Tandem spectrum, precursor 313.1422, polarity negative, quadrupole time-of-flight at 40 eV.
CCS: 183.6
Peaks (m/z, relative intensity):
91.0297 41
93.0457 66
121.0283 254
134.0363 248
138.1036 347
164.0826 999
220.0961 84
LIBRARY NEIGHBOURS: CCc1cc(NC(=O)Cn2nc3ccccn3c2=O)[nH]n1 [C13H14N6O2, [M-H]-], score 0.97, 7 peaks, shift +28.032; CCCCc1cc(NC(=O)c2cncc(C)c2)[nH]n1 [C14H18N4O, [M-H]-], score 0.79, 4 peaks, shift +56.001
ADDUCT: [M-H]-
NEUTRAL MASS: 314.1491
FORMULA: C15H18N6O2
FRAGMENTS: 164.0826 C8H10N3O-; 138.1036 C7H12N3-; 134.0363 C6H4N3O-; 93.0457 C5H5N2-; 91.0297 C5H3N2-
SMILES: CCCCc1cc(NC(=O)Cn2nc3ccccn3c2=O)[nH]n1
